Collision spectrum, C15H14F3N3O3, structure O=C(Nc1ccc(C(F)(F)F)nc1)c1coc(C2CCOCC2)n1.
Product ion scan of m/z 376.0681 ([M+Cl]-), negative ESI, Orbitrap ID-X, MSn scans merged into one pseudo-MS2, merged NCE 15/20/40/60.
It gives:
# m/z  rel_int %
41.9983  16
44.9977  3
86.0247  29
116.0352  6
134.0070  8
135.0103  5
152.0711  6
161.0326  4
187.0118  7
199.0355  11
200.0433  4
283.0934  3
330.0742  35
340.0913  100
